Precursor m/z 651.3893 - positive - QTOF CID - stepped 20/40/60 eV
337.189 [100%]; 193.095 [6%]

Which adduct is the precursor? [2M+Na]+. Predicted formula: C19H26N2O2. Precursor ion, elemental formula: C38H52N4NaO4+. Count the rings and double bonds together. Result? 8. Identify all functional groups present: amide, benzene ring. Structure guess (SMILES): O=C(CCCC(=O)N1CC2(CCC2)C1c1ccccc1)NCC.
